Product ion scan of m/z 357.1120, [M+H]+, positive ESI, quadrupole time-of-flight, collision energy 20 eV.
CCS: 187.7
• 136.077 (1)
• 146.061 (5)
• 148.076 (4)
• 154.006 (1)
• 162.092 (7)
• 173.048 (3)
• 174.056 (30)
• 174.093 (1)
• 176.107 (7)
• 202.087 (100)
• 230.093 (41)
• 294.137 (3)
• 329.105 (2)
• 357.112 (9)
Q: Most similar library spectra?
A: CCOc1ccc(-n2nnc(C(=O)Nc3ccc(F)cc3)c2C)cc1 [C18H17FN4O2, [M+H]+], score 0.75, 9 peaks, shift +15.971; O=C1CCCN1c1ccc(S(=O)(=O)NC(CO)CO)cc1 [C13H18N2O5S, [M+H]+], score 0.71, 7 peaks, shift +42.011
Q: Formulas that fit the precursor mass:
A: C15H18ClFN4O3 (-1.2 ppm), C18H17ClN4O2 (+2.0 ppm), C13H22F2N2O3S2 (+2.1 ppm), C9H20ClF3N4O5 (-7.6 ppm), C11H21F5N2OS2 (+8.9 ppm); 110 CHNOPSFCl formulas within 10 ppm
Q: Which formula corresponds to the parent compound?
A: C18H17ClN4O2
Q: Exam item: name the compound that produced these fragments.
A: N-(2-chlorophenyl)-1-(4-ethoxyphenyl)-5-methyl-1H-1,2,3-triazole-4-carboxamide
Q: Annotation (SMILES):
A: c1cccc(Cl)c1NC(=O)c1nnn(-c2ccc(OCC)cc2)c1C
